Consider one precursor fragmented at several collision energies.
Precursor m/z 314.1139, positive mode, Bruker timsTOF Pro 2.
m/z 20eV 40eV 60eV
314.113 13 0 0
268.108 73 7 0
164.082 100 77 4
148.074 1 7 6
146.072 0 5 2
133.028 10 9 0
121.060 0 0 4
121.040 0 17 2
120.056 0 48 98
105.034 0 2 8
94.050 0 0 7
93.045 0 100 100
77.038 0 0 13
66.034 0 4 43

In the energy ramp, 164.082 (C8H10N3O+) starts as the base peak and 93.045 (C5H5N2+) ends as it.
- Which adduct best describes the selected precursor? [M+H]+
- Note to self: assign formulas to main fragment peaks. 268.108 C15H14N3O2+, 164.082 C8H10N3O+, 133.028 C8H5O2+, 121.040 C6H5N2O+, 120.056 C6H6N3+, 93.045 C5H5N2+, 77.038 C6H5+
- What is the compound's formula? C16H15N3O4
- Connectivity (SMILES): Cc1cc(C(=O)N2CCOc3ccccc3C2C(=O)O)ncn1
